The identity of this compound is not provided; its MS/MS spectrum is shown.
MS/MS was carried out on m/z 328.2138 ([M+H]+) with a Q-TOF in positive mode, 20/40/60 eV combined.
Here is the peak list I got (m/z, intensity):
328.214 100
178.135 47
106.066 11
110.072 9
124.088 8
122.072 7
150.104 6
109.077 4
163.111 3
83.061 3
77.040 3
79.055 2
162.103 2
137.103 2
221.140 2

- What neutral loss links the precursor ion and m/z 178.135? C8H10N2O
- From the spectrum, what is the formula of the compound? C18H25N5O
- How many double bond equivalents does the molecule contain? 9
- What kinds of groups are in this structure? amide; aniline nitrogen; pyridine; piperidine; pyrazole
- SMILES: C1CCN(c2cc(C)nn2C)CC1NC(=O)c1ccc(C)c(C)n1
